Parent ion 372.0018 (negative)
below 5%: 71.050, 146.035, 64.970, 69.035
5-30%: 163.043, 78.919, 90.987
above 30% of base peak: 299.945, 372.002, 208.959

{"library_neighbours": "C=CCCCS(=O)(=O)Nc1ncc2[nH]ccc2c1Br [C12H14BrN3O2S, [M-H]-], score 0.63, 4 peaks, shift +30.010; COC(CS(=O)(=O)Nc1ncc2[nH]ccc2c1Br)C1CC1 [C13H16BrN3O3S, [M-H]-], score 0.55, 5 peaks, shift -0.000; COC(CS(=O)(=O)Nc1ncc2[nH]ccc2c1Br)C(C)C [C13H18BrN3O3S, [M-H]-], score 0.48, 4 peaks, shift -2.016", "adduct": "[M-H]-", "formula": "C13H16BrN3O3S", "fragments": "299.945 C9H7BrN3O2S-; 163.043 C6H11O3S-; 90.987 C2H3O2S-; 78.919 Br-; 71.050 C4H7O-", "diagnostic_ions": "78.919 = bromide", "groups": "sulfonamide, pyridine, aryl bromide", "smiles": "O=S(=O)(CCOCC1CC1)Nc1ncc2[nH]ccc2c1Br", "instrument": "Bruker timsTOF Pro 2", "collision_energy": "stepped 20/40/60 eV", "ccs": "173.2"}
